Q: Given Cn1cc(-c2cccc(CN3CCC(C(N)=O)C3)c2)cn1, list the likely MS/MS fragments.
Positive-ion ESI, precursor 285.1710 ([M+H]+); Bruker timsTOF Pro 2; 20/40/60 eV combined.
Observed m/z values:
103.0547 17
115.0547 7
130.0655 11
144.0809 5
155.0608 22
171.0920 100
268.1448 5
285.1714 32
CCS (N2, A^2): 175.1
